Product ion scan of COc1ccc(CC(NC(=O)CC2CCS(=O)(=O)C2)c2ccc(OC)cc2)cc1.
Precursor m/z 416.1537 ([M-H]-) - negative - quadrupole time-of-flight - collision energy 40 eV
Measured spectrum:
63.964|6.2 (O2S-)
106.041|10.3 (C7H6O-)
120.043|10.1
216.102|11.3 (C13H14NO2-)
216.106|16.3
280.066|100.0 (C13H14NO4S-)
CCS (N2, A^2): 205.7
